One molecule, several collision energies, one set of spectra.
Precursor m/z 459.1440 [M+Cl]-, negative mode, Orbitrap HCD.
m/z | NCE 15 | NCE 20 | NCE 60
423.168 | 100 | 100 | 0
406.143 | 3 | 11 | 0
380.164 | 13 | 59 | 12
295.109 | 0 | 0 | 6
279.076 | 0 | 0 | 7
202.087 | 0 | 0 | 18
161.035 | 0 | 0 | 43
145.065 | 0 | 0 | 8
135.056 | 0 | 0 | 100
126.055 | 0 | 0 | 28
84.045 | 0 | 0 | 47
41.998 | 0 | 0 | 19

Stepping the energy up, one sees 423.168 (C22H23N4O5-) lose its lead to 135.056 (C7H7N2O-).
1. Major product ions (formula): 423.168 C22H23N4O5-, 202.087 C12H12NO2-, 161.035 C8H5N2O2-, 135.056 C7H7N2O-, 126.055 C6H8NO2-, 84.045 C4H6NO-, 41.998 CNO-
2. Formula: C22H24N4O5
3. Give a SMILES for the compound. COc1ccc(C2C(C(=O)Nc3cccc(C(=O)NC(N)=O)c3)CCC(=O)N2C)cc1
